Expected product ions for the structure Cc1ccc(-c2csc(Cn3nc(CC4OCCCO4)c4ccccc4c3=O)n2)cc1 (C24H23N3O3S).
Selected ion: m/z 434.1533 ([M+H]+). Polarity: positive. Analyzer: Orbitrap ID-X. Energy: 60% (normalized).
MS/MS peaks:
strong (>30%): 148.034 188.053 87.044
medium (5-30%): 59.049 146.060
weak (<5%): 161.042 147.026
